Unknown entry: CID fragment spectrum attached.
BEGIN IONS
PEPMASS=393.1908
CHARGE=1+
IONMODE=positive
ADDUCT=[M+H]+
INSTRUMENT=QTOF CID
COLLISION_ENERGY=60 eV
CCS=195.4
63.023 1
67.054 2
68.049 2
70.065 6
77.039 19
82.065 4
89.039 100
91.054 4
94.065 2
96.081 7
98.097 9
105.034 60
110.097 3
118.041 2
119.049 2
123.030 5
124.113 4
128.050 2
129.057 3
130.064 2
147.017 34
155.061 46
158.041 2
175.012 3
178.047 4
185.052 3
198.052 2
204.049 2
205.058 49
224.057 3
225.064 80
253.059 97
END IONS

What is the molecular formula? C20H23F3N4O. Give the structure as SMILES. CN1C2CCC1CN(C(=O)c1ccc(Cn3ccc(C(F)(F)F)n3)cc1)CC2. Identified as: 9-methyl-3-(4-{[3-(trifluoromethyl)-1H-pyrazol-1-yl]methyl}benzoyl)-3,9-diazabicyclo[4.2.1]nonane.
